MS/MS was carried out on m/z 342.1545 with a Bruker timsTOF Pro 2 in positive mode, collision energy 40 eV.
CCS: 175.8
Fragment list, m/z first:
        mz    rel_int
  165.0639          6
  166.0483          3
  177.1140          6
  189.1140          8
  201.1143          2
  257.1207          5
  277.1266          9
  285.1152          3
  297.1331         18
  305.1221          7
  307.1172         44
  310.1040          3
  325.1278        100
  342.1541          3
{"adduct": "[M+H]+", "formula": "C15H18F3N5O", "smiles": "CCc1nnc(N2CC(C(N)=O)C(C(F)(F)F)C2)c(C#N)c1CC"}
